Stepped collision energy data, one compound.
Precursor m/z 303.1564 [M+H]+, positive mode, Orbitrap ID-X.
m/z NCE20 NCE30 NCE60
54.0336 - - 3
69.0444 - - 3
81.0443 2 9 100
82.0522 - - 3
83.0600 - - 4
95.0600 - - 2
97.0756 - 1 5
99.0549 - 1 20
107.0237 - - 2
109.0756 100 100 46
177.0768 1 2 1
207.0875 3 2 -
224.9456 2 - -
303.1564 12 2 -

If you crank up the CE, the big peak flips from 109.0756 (C6H9N2+) to 81.0443 (C4H5N2+).
FRAGMENTS: 109.0756 C6H9N2+; 81.0443 C4H5N2+
FORMULA: C14H18N6O2
SMILES: CCn1nccc1CN(CCO)c1ncnc2onc(C)c12
